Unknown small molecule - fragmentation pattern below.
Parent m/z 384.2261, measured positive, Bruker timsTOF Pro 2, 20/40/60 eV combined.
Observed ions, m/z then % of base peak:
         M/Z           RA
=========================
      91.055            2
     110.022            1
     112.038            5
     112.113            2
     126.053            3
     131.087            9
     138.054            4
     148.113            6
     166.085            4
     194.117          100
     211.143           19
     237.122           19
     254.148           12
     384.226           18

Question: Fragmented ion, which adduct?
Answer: [M+H]+
Question: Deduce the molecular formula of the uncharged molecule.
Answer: C20H28F3N3O
Question: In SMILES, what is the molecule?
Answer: CC1(NC(=O)NCCC2CCN(CC(F)(F)F)CC2)Cc2ccccc2C1
